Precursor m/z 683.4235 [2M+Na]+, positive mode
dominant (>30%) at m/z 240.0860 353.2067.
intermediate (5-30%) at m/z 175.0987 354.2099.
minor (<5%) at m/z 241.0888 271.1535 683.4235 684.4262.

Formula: C17H26N6O
Precursor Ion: C34H52N12NaO2+
Fragments: 353.2067 C17H26N6NaO+, 240.0860 C10H11N5NaO+, 175.0987 C9H11N4+
Smiles: Cn1ccnc1C(NC(=O)N1CCCC(C)(C)C1)c1nccn1C
Name: N-[bis(1-methyl-1H-imidazol-2-yl)methyl]-3,3-dimethylpiperidine-1-carboxamide
Instrument: Bruker timsTOF Pro 2
Collision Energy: stepped 20/40/60 eV
Ccs: 258.9
